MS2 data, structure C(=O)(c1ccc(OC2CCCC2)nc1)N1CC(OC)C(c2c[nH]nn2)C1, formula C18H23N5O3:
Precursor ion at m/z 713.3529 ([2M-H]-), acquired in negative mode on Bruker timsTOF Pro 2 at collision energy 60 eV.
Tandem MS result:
201.066 (4)[C11H9N2O2-] 228.079 (4) 256.084 (4)[C12H10N5O2-] 269.131 (12)[C16H17N2O2-] 288.110 (17)[C13H14N5O3-] 296.140 (12) 324.147 (47)[C17H18N5O2-] 356.173 (100)[C18H22N5O3-]
